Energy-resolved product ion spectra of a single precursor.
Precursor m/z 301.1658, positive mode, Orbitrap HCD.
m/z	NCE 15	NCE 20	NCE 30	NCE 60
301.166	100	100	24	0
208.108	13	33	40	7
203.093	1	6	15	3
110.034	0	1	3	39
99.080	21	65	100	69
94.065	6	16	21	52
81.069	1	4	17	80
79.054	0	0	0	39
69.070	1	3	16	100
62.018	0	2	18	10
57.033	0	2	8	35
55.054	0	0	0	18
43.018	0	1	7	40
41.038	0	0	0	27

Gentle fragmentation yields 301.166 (C16H21N4O2+) as the main ion, while stronger fragmentation makes 69.070 (C5H9+) the main ion.
Which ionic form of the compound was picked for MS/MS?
[M+H]+
Provide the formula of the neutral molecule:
C16H20N4O2
Give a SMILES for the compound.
O=C(Nc1ccccc1)Nc1cnn(CC2CCOCC2)c1
